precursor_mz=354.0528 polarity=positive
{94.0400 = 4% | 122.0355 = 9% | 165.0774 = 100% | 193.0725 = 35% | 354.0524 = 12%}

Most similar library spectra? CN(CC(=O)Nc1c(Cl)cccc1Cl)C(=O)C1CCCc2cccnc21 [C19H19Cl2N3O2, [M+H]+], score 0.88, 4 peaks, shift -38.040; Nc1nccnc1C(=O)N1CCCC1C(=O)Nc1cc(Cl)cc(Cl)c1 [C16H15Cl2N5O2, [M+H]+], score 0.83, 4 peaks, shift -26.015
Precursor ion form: [M+H]+
Monoisotopic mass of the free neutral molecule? 353.0446
Neutral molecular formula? C14H13Cl2N5O2
Predicted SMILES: Clc1cc(NC(=O)CN(C)C(=O)c2nccnc2N)ccc1Cl
Which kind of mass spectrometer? Bruker timsTOF Pro 2
Which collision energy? 20 eV
Collision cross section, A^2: 183.8
